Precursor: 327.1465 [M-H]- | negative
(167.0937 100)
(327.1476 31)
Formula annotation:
C17H20N4O3
What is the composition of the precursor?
C17H19N4O3-
Annotated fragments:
167.0937 C7H11N4O-
Resolved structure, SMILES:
O=C(Cc1ccc2c(c1)CCO2)N1CCCC(c2nc(=O)[nH][nH]2)C1
Q: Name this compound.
5-{1-[2-(2,3-dihydro-1-benzofuran-5-yl)acetyl]piperidin-3-yl}-2,3-dihydro-1H-1,2,4-triazol-3-one
MS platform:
Bruker timsTOF Pro 2
CE:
20 eV
CCS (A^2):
174.8
